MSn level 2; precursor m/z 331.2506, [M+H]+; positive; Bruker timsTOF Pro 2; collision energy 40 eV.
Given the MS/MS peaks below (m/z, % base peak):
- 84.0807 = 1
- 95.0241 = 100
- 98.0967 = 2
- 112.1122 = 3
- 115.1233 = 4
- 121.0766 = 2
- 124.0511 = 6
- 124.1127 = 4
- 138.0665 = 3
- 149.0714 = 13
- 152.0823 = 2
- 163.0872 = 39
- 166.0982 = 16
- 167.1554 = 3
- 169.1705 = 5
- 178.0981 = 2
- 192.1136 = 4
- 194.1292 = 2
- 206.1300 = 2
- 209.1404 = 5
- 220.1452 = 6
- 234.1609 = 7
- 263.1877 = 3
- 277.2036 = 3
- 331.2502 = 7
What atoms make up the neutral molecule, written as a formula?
C19H30N4O
Connectivity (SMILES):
C1CN(C2CCC2)CC(C)CN1C(=O)c1ccnn1C1CCCC1
